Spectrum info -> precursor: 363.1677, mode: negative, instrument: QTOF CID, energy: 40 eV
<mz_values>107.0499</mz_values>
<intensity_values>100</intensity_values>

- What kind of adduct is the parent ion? [M+HCOO]-
- Exact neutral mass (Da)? 318.1692
- What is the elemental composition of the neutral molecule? C16H22N4O3
- Composition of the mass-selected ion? C17H23N4O5-
- Determine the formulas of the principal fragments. 107.0499 C7H7O-
- Assign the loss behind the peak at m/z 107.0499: C10H16N4O4
- Equivalents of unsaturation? 8
- Identity: 3-[2-(3-methyl-1,2,4-oxadiazol-5-yl)ethyl]-1-[1-(4-methylphenoxy)propan-2-yl]urea
- Annotation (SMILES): Cc1ccc(OCC(C)NC(=O)NCCc2nc(C)no2)cc1
